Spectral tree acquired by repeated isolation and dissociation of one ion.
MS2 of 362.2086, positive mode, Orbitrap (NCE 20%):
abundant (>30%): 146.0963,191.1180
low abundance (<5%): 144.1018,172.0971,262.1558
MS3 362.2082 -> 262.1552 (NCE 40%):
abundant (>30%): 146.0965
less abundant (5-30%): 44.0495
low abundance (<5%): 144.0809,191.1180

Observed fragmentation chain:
C19H28N3O4+ -(C5H8O2)-> C14H20N3O2+
Q: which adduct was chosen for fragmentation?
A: [M+H]+
Q: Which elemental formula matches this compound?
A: C19H27N3O4
Q: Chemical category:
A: Organic acids and derivatives > Carboxylic acids and derivatives > Amino acids, peptides, and analogues
Q: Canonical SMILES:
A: c1ccc2c(c1)CCN(C)C(=O)C2NC(=O)C(C)NC(=O)C(O)C(C)C
Q: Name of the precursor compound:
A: Semagacestat
